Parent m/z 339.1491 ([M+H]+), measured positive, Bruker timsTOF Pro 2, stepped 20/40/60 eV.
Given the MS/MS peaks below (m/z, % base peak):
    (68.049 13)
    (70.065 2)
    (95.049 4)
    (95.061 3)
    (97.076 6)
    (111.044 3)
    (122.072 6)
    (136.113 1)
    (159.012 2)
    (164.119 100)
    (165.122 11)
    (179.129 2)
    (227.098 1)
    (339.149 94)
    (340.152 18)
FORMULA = C15H22N4O3S
NAME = 2,5-dimethyl-N-[2-(propan-2-yl)-5H,6H,7H,8H-[1,2,4]triazolo[1,5-a]pyridin-8-yl]furan-3-sulfonamide
SMILES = Cc1cc(S(=O)(=O)NC2CCCn3nc(C(C)C)nc32)c(C)o1
